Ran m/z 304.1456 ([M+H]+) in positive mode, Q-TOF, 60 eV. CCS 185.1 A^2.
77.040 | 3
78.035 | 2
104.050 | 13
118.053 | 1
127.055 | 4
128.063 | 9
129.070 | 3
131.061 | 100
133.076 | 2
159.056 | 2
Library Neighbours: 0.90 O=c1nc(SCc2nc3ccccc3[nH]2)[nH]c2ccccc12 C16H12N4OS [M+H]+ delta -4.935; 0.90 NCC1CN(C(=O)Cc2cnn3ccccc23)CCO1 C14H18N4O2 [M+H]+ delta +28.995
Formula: C19H17N3O
Fragments: 131.061 C8H7N2+, 128.063 C10H8+, 127.055 C10H7+
Groups: amide; benzene ring; pyridine
Smiles: c1[nH]c2ncccc2c1CC(=O)NC1C2Cc3ccccc3C21
Name: N-{1H,1aH,6H,6aH-cyclopropa[a]inden-1-yl}-2-{1H-pyrrolo[2,3-b]pyridin-3-yl}acetamide
